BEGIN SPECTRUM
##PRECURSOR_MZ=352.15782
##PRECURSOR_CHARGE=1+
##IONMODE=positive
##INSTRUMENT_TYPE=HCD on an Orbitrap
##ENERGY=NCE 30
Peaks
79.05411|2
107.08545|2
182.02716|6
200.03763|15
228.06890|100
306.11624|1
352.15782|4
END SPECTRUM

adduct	[M+H]+
neutral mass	351.1504
precursor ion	C18H26NO4S+
formula	C18H25NO4S
smiles	CCOC(=O)c1c(NC(=O)CCC2CCCC2)sc(C(C)=O)c1C
